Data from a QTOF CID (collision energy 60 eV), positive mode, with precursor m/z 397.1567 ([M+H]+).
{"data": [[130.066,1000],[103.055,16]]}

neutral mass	396.1485
formula	C22H21FN2O4
precursor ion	C22H22FN2O4+
groups	carboxylic acid, amide, benzene ring, aryl fluoride
smiles	CC(=O)N1C=Cc2ccccc2C1CC(=O)NC(CC(=O)O)c1ccc(F)cc1
